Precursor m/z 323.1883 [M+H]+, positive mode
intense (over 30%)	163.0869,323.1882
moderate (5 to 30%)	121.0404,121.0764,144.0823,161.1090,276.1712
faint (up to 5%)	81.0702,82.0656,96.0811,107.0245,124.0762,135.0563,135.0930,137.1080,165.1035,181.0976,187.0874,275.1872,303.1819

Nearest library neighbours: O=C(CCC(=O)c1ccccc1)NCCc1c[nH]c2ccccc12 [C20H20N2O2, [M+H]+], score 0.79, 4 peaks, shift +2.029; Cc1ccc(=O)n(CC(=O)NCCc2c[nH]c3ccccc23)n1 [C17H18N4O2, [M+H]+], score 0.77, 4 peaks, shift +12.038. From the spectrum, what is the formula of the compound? C16H23FN4O2. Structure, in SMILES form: NC(=O)C(F)C1CCN(C(=O)c2cnc3n2CCCCC3)CC1. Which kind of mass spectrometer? Bruker timsTOF Pro 2. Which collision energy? 40 eV. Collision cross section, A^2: 178.1.
